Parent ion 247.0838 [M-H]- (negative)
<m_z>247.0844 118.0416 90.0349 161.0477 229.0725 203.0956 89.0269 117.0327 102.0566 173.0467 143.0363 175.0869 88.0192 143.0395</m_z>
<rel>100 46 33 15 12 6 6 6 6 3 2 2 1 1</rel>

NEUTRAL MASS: 248.0909
FORMULA: C11H12N4O3
FRAGMENTS: 229.0725 C11H9N4O2-; 161.0477 C7H5N4O-; 118.0416 C6H4N3-
NEUTRAL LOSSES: H2O (water) to 229.0725
SMILES: O=C(O)CCCNC(=O)c1ccc2[nH]nnc2c1
NAME: 4-[(1H-1,2,3-benzotriazol-5-yl)formamido]butanoic acid
INSTRUMENT: Bruker timsTOF Pro 2
COLLISION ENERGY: stepped 20/40/60 eV
CCS: 157.5
